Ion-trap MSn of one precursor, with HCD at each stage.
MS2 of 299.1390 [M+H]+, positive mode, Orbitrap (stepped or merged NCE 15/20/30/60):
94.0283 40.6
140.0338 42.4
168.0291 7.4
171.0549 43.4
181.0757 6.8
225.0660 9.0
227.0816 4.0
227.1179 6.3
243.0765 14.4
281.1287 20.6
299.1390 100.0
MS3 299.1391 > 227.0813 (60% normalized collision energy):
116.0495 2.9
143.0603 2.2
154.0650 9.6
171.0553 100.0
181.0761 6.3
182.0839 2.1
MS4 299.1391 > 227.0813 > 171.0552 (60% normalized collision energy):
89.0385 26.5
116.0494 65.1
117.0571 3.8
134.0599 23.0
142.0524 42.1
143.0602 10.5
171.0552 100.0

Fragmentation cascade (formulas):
C17H19N2O3+ -(C4H8O)-> C13H11N2O2+ -(C3H4O)-> C10H7N2O+
1. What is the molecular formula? C17H18N2O3
2. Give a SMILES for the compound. CCCCN(C(=O)c1cccc(C(=O)O)n1)c1ccccc1
